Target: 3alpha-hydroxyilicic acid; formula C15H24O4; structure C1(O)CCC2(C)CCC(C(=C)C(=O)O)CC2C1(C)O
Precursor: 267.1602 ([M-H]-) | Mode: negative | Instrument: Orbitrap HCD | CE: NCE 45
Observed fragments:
Tall (30-100%): 203.143, 267.159
Medium (5-30%): 57.034, 73.029, 175.113, 177.128, 189.128, 205.159, 207.139, 221.154
Short (0-5%): 137.097, 161.097
